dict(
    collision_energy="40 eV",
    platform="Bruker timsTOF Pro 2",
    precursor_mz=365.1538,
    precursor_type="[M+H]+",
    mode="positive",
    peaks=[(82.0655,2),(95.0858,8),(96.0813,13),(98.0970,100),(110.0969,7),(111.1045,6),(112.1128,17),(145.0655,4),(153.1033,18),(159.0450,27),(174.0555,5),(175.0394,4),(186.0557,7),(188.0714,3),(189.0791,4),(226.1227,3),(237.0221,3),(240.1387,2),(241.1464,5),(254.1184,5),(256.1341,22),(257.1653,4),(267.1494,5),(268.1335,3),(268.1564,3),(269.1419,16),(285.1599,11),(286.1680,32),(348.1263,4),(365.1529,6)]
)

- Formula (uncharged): C18H24N2O4S
- SMILES: O=S(C)(=O)Cc1c(C(=O)N2CCCC(C)C2CN)oc2ccccc12
